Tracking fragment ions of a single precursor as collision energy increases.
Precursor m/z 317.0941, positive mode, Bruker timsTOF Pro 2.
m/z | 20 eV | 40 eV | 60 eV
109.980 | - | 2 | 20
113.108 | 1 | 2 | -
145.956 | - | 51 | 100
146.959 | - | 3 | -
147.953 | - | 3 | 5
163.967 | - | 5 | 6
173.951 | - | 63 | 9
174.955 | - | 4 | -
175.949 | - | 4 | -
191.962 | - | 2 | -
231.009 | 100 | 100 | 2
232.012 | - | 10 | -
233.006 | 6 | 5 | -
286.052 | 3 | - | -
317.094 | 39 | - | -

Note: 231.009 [C9H9Cl2N2O+] is the top peak at low CE, replaced by 145.956 [C5H2Cl2N+] once the energy is high.
ADDUCT: [M+H]+
FORMULA: C13H18Cl2N4O
SMILES: CN(CCN1CCNCC1)C(=O)c1ncc(Cl)cc1Cl
